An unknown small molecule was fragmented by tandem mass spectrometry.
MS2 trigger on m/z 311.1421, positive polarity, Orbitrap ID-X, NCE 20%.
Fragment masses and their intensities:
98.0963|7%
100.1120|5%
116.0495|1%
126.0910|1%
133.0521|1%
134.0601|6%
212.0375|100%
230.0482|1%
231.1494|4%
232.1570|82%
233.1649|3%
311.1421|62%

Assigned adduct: [M+H]+. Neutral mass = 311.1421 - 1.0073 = 310.1348 Da.
Candidate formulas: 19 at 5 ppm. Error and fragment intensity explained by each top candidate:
C13H24F2N2S2 -0.2 ppm, 53%
C15H22N2O3S -0.9 ppm, 99%
C13H16F2N6O -1.7 ppm, 58%
The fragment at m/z 232.1570 argues against C13H16F2N6O, since only C15H22N2O3S gives a fit, namely C14H20N2O+.
Scoring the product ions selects C15H22N2O3S (mass error -0.9 ppm, RDBE 6).
Identify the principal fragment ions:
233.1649 C14H21N2O+, loss of CH2O2S
232.1570 C14H20N2O+, loss of CH3O2S
231.1494 C14H19N2O+, loss of CH4O2S
212.0375 C9H10NO3S+, loss of C6H13N
134.0601 C8H8NO+, loss of C7H15NO2S
100.1120 C6H14N+, loss of C9H9NO3S
98.0963 C6H12N+, loss of C9H11NO3S
Rough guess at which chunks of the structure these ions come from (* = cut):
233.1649 *N(C)c1ccccc1C(=O)N1CCC(C)CC1
232.1570 *N(C)c1ccccc1C(=O)N1CCC(C)CC1
231.1494 *N(C)c1ccccc1C(=O)N1CCC(C)CC1
212.0375 *C(=O)c1ccccc1N(C)S(C)(=O)=O
We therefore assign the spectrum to CC1CCN(C(=O)c2ccccc2N(C)S(C)(=O)=O)CC1, a compound of formula C15H22N2O3S.
